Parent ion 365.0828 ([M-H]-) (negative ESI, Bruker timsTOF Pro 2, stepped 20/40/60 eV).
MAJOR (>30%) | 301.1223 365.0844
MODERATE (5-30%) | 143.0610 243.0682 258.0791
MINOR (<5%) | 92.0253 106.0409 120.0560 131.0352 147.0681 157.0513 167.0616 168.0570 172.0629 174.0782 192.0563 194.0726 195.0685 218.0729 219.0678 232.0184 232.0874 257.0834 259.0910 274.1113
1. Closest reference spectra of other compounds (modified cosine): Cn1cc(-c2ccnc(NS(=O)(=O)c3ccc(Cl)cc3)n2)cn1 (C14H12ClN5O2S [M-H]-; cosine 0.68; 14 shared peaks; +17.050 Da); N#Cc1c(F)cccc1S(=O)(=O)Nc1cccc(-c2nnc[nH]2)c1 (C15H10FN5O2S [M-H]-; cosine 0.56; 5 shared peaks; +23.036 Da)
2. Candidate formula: C17H14N6O2S
3. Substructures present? sulfonamide; benzene ring; pyridine; pyrazole; pyrimidine
4. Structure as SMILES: Cn1cc(-c2ccnc(NS(=O)(=O)c3cccc4cnccc34)n2)cn1
5. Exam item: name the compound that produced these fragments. N-[4-(1-methyl-1H-pyrazol-4-yl)pyrimidin-2-yl]isoquinoline-5-sulfonamide
